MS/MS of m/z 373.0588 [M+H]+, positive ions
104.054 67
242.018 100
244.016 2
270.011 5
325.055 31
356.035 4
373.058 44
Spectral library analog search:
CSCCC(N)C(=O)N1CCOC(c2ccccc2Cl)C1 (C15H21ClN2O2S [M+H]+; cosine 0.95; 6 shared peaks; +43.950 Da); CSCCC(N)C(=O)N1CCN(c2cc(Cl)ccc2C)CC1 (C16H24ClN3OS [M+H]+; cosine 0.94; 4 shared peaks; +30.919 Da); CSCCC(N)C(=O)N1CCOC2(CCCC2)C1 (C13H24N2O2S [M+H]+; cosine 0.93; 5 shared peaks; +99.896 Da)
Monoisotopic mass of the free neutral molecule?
372.0507
Top-ranked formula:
C15H21BrN2O2S
Detected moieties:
amide; primary amine; thioether; benzene ring; morpholine; aryl bromide
Tentative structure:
CSCCC(N)C(=O)N1CCOC(c2ccccc2Br)C1
Instrument:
Bruker timsTOF Pro 2
Collision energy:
20 eV
CCS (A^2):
179.2
